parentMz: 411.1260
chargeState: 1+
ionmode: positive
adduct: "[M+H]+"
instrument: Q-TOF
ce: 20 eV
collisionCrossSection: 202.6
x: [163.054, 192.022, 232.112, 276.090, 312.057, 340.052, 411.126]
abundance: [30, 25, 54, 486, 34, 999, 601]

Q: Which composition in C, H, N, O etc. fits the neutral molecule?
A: C18H23ClN4O3S
Q: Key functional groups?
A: tertiary amine; sulfonamide; benzene ring; piperazine; pyrrolidine; aryl chloride
Q: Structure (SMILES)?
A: O=S(=O)(N1CCCC1)N1CCN(Cc2cc(-c3ccc(Cl)cc3)no2)CC1
